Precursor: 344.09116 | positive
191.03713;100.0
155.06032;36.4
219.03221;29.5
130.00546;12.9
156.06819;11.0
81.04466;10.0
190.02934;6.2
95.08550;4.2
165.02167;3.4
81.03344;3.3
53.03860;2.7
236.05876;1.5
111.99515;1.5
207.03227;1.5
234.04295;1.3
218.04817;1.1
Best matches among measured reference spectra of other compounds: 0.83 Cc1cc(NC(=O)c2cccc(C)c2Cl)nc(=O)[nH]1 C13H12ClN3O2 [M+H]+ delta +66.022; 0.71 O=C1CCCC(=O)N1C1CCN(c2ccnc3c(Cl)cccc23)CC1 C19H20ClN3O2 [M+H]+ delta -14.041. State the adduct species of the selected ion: [M+H]+. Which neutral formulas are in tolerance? C16H14ClN5O2 (+0.8 ppm), C13H14F5NO4 (-1.2 ppm), C16H22ClNOS2 (+2.2 ppm), C15H22NO2PS2 (+2.7 ppm); 42 CHNOPSFCl formulas within 5 ppm. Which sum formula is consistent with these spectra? C16H14ClN5O2. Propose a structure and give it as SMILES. c1cc(Cl)cn2c(=O)c3c(nc12)CCN(C(=O)Cn1cccn1)C3. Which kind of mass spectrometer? Orbitrap ID-X. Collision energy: 60% (normalized).
